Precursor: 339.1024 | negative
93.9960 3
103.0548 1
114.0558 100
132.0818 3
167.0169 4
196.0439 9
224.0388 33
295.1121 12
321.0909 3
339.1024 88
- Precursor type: [M-H]-
- Which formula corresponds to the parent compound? C15H20N2O5S
- Structure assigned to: 1-{3-[4-(methylsulfamoyl)phenyl]propanoyl}pyrrolidine-2-carboxylic acid
- Please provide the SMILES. CNS(=O)(=O)c1ccc(CCC(=O)N2CCCC2C(=O)O)cc1
- Instrument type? Bruker timsTOF Pro 2
- Energy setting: stepped 20/40/60 eV
- CCS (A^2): 169.5
